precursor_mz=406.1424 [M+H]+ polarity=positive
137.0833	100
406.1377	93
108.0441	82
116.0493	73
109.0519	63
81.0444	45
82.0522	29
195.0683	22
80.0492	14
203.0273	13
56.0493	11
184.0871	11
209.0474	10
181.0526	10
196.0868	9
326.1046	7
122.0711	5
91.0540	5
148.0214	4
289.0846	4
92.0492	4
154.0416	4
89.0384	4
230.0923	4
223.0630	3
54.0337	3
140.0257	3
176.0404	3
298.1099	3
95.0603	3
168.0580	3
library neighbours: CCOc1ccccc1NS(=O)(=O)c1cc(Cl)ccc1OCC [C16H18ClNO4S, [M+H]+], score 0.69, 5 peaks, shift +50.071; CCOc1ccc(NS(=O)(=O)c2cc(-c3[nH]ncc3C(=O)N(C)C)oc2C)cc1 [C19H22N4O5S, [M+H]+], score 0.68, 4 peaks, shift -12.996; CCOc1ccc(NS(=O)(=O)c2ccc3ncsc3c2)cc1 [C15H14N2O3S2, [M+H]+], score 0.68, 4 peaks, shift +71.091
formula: C22H20ClN5O
diagnostic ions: 91.0540 = benzyl/tropylium
class: Piperazines
smiles: N#Cc1ccc(Cn2cncc2CN2CCN(c3cccc(Cl)c3)C(=O)C2)cc1
instrument: Orbitrap ID-X
collision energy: merged NCE 20/45/60
